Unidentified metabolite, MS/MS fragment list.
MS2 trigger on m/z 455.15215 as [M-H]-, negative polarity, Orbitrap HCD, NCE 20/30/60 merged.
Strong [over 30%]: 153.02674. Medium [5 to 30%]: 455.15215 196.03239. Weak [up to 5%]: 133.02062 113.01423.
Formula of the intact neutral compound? C23H22F2N4O4. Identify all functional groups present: carboxylic acid, amide, aniline nitrogen, benzene ring, aryl fluoride. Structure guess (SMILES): O=C(Nc1ccc(C2CCC(CC(=O)O)CC2)cc1)c1nnc(Nc2ccc(F)c(F)c2)o1.
